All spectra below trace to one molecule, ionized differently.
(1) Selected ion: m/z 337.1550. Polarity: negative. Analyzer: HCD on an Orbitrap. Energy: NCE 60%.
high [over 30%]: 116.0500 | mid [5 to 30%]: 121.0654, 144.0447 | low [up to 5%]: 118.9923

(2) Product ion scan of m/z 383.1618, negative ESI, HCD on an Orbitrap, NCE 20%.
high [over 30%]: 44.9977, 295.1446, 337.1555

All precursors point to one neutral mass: 338.1623 from 337.1550 as [M-H]-; 338.1636 from 383.1618 as [M+HCOO]-.
Identify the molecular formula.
C20H22N2O3
Which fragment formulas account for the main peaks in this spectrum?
from the [M-H]- precursor, 144.0447 C9H6NO-, 121.0654 C8H9O-, 116.0500 C8H6N-
Enter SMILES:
COc1cc(C)cc(CNC(=O)C2Cc3ccccc3N2C(C)=O)c1
Identify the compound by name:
(2S)-1-acetyl-N-[(3-methoxy-5-methylphenyl)methyl]-2,3-dihydro-1H-indole-2-carboxamide
